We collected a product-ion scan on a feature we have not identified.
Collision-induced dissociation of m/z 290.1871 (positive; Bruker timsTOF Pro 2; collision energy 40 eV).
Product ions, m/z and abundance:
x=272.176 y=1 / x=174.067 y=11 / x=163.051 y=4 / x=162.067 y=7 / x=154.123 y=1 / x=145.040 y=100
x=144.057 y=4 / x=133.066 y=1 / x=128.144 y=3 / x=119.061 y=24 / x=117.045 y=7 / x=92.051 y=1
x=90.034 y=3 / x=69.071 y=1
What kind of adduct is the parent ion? [M+H]+. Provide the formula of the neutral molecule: C16H23N3O2. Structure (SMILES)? CCC(CC)(CCO)CNC(=O)c1nc2ccccc2[nH]1.
